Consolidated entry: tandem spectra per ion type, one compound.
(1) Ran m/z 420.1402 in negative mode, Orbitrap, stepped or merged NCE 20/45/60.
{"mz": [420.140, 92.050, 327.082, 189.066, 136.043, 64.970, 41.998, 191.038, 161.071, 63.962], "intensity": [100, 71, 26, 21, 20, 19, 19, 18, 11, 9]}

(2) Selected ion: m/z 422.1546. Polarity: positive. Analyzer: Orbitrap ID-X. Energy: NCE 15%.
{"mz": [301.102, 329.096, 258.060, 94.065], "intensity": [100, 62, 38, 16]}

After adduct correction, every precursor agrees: 421.1475 from 420.1402 as [M-H]-, 421.1473 from 422.1546 as [M+H]+.
Question: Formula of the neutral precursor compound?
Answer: C20H24FN3O4S
Question: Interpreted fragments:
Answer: from the [M-H]- precursor, 327.082 C14H16FN2O4S-; 189.066 C10H9N2O2-; 136.043 C4H10NO2S-; 92.050 C6H6N-; 64.970 HO2S-
Question: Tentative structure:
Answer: O=C(NC(C)C(=O)Nc1ccccc1)c1ccc(F)c(S(=O)(=O)N(CC)CC)c1
